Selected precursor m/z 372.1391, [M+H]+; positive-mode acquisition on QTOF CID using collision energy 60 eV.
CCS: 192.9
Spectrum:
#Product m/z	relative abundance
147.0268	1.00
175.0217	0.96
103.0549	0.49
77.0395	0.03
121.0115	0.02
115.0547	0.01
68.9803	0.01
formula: C19H21N3O3S
groups: amide, benzene ring, morpholine, thiophene
smiles: Cc1ccc2sc(C(=O)N3CCOCC3c3nnc(C(C)C)o3)cc2c1
name: 4-(5-methyl-1-benzothiophene-2-carbonyl)-3-[5-(propan-2-yl)-1,3,4-oxadiazol-2-yl]morpholine
